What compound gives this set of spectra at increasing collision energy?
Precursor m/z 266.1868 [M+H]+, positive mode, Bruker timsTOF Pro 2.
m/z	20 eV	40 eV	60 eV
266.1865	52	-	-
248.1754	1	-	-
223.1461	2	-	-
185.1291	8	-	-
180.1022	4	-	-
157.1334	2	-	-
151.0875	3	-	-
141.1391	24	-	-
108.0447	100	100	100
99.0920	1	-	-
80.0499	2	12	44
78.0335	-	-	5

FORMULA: C14H23N3O2
SMILES: C1CN(C(=O)c2cccn2C)CCN1CC(O)CC
NAME: 1-[4-(1-methyl-1H-pyrrole-2-carbonyl)piperazin-1-yl]butan-2-ol
